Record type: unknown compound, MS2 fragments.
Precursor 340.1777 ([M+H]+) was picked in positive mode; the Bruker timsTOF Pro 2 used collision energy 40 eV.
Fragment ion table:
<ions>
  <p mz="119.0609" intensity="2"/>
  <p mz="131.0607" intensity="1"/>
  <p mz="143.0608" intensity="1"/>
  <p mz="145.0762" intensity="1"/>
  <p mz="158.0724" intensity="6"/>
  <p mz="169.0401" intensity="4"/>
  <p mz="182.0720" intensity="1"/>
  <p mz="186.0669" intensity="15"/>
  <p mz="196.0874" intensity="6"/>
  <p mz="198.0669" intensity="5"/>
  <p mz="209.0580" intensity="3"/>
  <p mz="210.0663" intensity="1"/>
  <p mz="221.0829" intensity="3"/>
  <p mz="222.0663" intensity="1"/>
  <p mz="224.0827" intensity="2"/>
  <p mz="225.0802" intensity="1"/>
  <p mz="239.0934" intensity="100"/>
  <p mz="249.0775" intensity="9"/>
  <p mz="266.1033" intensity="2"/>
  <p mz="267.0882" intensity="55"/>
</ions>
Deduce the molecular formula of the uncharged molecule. C18H21N5O2. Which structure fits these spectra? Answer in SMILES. CC(C)CNC(=O)CCc1nc2c(cnn2-c2ccccc2)c(=O)[nH]1.
